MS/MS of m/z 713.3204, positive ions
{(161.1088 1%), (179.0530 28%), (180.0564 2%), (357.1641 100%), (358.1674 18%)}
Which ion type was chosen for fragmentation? [2M+H]+
Neutral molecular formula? C20H24N2O2S
Formula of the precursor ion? C40H49N4O4S2+
Identify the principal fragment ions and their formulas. 179.0530 C10H11OS+
Which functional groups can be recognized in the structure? amide, pyridine, pyrrolidine, thiophene
Deduced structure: CC1CCc2c(C(=O)N3CCC(OCc4ccncc4)C3)csc2C1
Instrument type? Bruker timsTOF Pro 2
Collision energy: 20/40/60 eV combined
CCS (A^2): 259.2
